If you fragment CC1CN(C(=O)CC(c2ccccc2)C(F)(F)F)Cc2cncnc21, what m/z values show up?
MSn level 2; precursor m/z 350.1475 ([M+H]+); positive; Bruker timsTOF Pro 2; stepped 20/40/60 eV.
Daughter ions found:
m/z & I \\
79.0545 & 2 \\
80.0500 & 3 \\
81.0571 & 2 \\
94.0653 & 5 \\
96.0813 & 12 \\
106.0652 & 3 \\
109.0448 & 20 \\
121.0763 & 47 \\
123.0920 & 12 \\
133.0764 & 13 \\
134.0742 & 3 \\
150.1031 & 25 \\
151.0862 & 2 \\
173.0565 & 4 \\
350.1477 & 100 \\
CCS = 180.1
